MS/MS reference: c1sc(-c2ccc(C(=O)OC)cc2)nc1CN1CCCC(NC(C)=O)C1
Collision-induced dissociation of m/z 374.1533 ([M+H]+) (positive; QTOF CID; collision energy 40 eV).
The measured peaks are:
**large** 232.043 [C12H10NO2S+]
**medium** 70.995 126.092 [C7H12NO+] 162.056 234.042 315.117 [C17H19N2O2S+]
**small** 84.081 [C5H10N+]
